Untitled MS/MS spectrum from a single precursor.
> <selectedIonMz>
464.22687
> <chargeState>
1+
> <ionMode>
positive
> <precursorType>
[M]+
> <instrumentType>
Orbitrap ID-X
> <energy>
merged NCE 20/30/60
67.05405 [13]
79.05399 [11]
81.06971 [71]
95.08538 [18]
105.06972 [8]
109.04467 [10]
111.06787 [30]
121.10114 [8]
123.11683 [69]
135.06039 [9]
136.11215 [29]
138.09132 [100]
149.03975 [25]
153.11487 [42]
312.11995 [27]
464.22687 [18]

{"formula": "C28H30F2N2O2", "smiles": "N1(O)C(C)(C)C=C(CN2CC(=Cc3ccc(F)cc3)C(=O)C(=Cc3ccc(F)cc3)C2)C1(C)C"}
